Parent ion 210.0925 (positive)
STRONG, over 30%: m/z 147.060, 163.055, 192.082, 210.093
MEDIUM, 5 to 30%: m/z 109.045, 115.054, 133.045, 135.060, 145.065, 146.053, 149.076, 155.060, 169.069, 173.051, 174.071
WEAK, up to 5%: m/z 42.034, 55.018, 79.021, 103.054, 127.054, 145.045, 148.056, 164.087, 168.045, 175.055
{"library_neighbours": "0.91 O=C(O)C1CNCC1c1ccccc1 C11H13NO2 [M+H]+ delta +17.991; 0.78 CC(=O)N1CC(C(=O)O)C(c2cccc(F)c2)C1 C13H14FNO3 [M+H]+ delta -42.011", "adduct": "[M+H]+", "candidate_formulas": "C11H12FNO2 (+0.1 ppm), C6H13ClFN5 (+4.2 ppm)", "formula": "C11H12FNO2", "diagnostic_ions": "109.045 = fluorobenzyl", "smiles": "O=C(O)C1CNCC1c1cccc(F)c1", "instrument": "Orbitrap ID-X", "collision_energy": "NCE 20/30/60 merged"}
